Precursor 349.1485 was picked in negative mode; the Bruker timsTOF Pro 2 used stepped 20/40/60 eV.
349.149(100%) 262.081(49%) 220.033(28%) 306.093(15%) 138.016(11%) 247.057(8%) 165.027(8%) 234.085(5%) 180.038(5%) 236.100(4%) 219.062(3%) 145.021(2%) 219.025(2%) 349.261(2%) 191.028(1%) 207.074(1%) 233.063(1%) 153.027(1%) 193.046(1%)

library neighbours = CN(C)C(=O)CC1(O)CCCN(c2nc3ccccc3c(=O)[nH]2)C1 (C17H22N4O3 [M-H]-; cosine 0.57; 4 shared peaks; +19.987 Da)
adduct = [M-H]-
candidate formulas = C8H22F3N8O2P (+0.7 ppm), C17H20F2N4O2 (+1.0 ppm), C13H25F3O7 (+1.5 ppm), C14H27ClN4O2S (+4.1 ppm), C11H22F4N4O4 (-5.5 ppm); 60 CHNOPSFCl formulas within 10 ppm
formula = C17H20F2N4O2
fragments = 306.093 C14H12F2N4O2-, 262.081 C13H10F2N3O-, 236.100 C12H12F2N3-, 234.085 C12H10F2N3-, 220.033 C10H4F2N3O-, 180.038 C8H4F2N3-, 165.027 C8H3F2N2-
smiles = CC(C)C(Nc1cnc2cc(F)c(F)cc2n1)C(=O)N1CCOCC1
